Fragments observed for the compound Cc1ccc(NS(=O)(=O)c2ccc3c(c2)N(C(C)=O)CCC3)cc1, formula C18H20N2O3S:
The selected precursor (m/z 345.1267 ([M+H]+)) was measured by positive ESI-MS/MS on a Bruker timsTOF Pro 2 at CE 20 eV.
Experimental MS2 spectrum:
tall (over 30%) at m/z 107.073 [C7H9N+].
medium (5 to 30%) at m/z 345.127 [C18H21N2O3S+]; 106.066 [C7H8N+]; 164.082; 281.165; 174.092 [C11H12NO+]; 239.155.
short (up to 5%) at m/z 238.053 [C11H12NO3S+]; 123.068.
Ion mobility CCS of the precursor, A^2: 177.3
